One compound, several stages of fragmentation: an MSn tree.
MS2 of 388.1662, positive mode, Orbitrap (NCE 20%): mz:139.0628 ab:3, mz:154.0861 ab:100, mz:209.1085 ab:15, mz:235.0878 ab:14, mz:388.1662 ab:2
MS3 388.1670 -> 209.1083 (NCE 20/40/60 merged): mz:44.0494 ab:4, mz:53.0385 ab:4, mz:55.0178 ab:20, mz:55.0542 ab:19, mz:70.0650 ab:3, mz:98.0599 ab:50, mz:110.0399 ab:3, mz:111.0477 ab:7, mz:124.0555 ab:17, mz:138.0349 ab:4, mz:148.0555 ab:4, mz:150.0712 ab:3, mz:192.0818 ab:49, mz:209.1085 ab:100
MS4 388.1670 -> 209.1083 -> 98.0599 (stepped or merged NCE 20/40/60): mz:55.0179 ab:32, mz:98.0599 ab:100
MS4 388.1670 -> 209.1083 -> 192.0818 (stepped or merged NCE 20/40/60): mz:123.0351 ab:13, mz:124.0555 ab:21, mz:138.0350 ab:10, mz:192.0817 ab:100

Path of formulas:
C20H23FN3O4+ -(C9H9NO3)-> C11H14FN2O+ -(C6H6FN)-> C5H8NO+
C20H23FN3O4+ -(C9H9NO3)-> C11H14FN2O+ -(H3N)-> C11H11FNO+
Question: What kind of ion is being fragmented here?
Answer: [M+H]+
Question: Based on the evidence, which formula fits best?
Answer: C20H22FN3O4
Question: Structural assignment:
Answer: COc1cccc(NC(=O)NCC2CC(=O)N(c3ccc(F)cc3)C2)c1OC
